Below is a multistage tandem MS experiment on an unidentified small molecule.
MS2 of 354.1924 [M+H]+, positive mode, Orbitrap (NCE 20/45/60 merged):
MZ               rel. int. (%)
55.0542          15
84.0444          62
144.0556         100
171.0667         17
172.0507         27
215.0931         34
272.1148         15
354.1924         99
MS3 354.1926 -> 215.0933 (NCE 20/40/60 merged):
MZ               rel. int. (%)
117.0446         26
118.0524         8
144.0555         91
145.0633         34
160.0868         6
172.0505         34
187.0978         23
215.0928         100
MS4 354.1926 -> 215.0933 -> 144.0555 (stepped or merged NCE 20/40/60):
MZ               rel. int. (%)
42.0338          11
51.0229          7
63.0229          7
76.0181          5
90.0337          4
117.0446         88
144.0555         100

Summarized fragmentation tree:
C19H24N5O2+ -(C8H13NO)-> C11H11N4O+ -(C3H5NO)-> C8H6N3+
Formula	C19H23N5O2
Smiles	O=C(NC1CCN(C2CCCCC2)C1=O)c1ccnc(-c2ncc[nH]2)c1
